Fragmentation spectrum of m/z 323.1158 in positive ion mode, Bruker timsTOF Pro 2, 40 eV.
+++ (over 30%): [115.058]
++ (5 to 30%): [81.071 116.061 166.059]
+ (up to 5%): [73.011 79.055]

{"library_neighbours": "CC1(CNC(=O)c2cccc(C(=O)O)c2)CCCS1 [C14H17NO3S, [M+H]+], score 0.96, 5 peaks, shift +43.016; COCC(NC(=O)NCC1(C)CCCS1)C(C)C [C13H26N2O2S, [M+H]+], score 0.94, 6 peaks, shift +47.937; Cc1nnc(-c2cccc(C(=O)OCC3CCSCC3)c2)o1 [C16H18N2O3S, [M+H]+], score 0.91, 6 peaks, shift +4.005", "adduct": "[M+H]+", "candidate_formulas": "C12H17F3N4OS (+3.1 ppm), C14H23FO3S2 (+3.9 ppm), C14H24ClO4P (-4.8 ppm), C9H15F5N4O3 (+6.5 ppm); 58 CHNOPSFCl formulas within 10 ppm", "formula": "C12H17F3N4OS", "precursor_ion": "C12H18F3N4OS+", "fragments": "166.059 C5H7F3N3+; 115.058 C6H11S+; 81.071 C6H9+", "smiles": "CC1(CNC(=O)Nc2cnn(CC(F)(F)F)c2)CCCS1"}
